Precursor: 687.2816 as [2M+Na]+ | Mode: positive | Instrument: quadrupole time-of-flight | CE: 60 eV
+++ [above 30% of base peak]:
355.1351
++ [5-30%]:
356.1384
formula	C14H19F3N4O2
precursor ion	C28H38F6N8NaO4+
name	ethyl 4-{3-[(2,2,2-trifluoroethyl)amino]piperidin-1-yl}pyrimidine-2-carboxylate
smiles	CCOC(=O)c1nccc(N2CCCC(NCC(F)(F)F)C2)n1
